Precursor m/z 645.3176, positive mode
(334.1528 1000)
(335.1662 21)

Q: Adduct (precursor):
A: [2M+Na]+
Q: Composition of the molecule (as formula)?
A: C18H21N3O2
Q: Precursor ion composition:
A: C36H42N6NaO4+
Q: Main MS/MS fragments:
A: 334.1528 C18H21N3NaO2+
Q: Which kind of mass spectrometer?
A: Bruker timsTOF Pro 2
Q: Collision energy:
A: 20/40/60 eV combined
Q: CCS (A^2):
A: 261.5
